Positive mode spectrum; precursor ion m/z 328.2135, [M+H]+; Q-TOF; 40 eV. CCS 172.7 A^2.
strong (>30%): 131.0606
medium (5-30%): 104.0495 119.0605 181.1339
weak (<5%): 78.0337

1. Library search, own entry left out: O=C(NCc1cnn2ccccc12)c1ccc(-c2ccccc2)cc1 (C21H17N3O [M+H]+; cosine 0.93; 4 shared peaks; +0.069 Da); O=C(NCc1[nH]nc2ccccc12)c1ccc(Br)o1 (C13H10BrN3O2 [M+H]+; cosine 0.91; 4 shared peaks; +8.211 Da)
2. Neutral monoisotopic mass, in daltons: 327.2059
3. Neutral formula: C18H25N5O
4. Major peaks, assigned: 181.1339 C10H17N2O+; 131.0606 C8H7N2+; 119.0605 C7H7N2+
5. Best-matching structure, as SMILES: CN1CCCC2(CCN(C(=O)NCc3cnn4ccccc34)C2)C1
